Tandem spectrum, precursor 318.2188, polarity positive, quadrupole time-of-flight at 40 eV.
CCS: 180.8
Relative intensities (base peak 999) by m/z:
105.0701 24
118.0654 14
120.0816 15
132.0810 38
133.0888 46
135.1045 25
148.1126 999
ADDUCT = [M+H]+
PRECURSOR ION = C18H28N3O2+
FORMULA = C18H27N3O2
RDBE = 7
GROUPS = amide, aniline nitrogen, benzene ring, piperidine
SMILES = CC(=O)N1CCC(NC(=O)CN(C)c2cc(C)ccc2C)CC1
